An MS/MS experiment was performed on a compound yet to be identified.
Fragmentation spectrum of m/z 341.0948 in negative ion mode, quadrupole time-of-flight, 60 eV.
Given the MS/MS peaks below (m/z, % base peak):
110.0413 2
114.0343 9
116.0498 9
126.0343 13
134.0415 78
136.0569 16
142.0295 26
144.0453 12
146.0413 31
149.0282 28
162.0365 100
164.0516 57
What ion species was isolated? [M-H]-. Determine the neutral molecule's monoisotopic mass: 342.1016. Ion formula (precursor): C18H14FN2O4-. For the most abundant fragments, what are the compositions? 164.0516 C9H7FNO-; 162.0365 C9H5FNO-; 149.0282 C8H4FNO-; 146.0413 C9H5FN-; 134.0415 C8H5FN-. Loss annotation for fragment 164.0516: C9H7NO3. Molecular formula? C18H15FN2O4. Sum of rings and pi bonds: 12. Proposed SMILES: c1ccc(CNC(=O)C2CC(=O)Nc3cc(F)ccc32)cc1C(=O)O.
